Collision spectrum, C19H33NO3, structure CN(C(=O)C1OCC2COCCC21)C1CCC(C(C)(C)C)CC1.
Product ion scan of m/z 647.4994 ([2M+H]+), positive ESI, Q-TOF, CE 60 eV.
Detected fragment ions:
peaks = [(83.0863,4,"C6H11+"),(97.0651,2,"C6H9O+"),(127.0759,23,"C7H11O2+"),(170.1914,4,"C11H24N+"),(186.1136,64,"C9H16NO3+"),(324.2547,100,"C19H34NO3+")]
Collision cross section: 262.0
